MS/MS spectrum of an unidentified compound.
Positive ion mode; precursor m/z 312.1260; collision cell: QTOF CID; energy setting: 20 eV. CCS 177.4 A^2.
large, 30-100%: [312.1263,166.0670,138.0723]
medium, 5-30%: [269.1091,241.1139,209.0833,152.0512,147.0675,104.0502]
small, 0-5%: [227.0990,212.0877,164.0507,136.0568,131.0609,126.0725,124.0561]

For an [M+H]+ ion, the uncharged species has mass 312.1260 - 1.0073 = 311.1187 Da.
Accurate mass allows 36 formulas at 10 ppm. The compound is C16H14FN5O (+1.6 ppm, 12 rings plus double bonds).
The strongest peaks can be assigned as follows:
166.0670 C9H9FNO+, loss of C7H6N4
152.0512 C8H7FNO+, loss of C8H8N4
138.0723 C8H9FN+, loss of C8H6N4O
124.0561 C7H7FN+, loss of C9H8N4O
Give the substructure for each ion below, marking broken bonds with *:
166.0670 *CC(=O)Nc1cc(F)ccc1C
152.0512 *C(=O)Nc1cc(F)ccc1C
124.0561 *Nc1cc(F)ccc1C
Verdict: Cc1ccc(F)cc1NC(=O)Cn1nnc(-c2ccccc2)n1 (formula C16H14FN5O).
